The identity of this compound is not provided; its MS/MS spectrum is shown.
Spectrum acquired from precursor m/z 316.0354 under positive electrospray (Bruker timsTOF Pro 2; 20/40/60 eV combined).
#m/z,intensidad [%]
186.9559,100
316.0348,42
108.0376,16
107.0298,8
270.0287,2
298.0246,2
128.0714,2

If [M+H]+ is correct, the neutral compound is 316.0354 - 1.0073 = 315.0281 Da.
Allowing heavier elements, C13H15BrFNO2 fits at +3.5 ppm (RDBE 6).
Assign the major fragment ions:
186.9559 C7H5BrF+, loss of C6H11NO2
108.0376 C7H5F+, loss of C6H11BrNO2
107.0298 C7H4F+, loss of C6H12BrNO2
Substructure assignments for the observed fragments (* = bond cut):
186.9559 *Cc1ccc(Br)cc1F
108.0376 *Cc1ccc(*)cc1F
107.0298 *Cc1ccc(*)cc1F
Everything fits O=C(O)C1CCCN(Cc2ccc(Br)cc2F)C1, a C13H15BrFNO2 molecule.
